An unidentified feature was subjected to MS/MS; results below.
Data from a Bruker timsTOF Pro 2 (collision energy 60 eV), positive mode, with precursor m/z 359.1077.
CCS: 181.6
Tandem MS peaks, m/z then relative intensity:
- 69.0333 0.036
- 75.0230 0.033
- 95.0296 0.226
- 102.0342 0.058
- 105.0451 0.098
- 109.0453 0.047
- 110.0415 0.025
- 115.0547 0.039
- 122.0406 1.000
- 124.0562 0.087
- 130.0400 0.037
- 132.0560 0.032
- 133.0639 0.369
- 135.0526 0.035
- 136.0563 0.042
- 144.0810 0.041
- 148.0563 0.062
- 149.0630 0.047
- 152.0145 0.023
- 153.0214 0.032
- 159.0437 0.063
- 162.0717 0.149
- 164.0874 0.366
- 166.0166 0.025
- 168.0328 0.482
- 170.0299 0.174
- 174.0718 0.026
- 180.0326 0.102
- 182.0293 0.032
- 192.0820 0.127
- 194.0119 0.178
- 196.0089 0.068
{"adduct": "[M+H]+", "formula": "C18H16ClFN4O", "smiles": "O=C(Nc1nc2c(Cl)cccc2[nH]1)C1CCN(c2ccccc2F)C1"}
